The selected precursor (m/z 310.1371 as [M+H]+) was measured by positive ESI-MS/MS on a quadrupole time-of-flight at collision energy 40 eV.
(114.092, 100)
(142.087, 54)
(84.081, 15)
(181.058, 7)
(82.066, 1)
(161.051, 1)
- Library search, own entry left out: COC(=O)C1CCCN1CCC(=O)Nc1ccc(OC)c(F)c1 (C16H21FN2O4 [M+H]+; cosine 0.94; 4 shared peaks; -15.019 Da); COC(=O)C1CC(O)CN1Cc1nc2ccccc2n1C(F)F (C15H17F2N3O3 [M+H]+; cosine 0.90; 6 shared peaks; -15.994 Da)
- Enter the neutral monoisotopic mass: 309.1289
- Formula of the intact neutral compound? C15H17F2N3O2
- Which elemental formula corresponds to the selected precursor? C15H18F2N3O2+
- Assign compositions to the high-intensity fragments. 142.087 C7H12NO2+; 114.092 C6H12NO+; 84.081 C5H10N+
- Substructures: ester; methoxy; tertiary amine; benzene ring; pyrrolidine; imidazole
- Best-matching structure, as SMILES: c12ccccc1n(C(F)F)c(CN1CCCC1C(=O)OC)n2
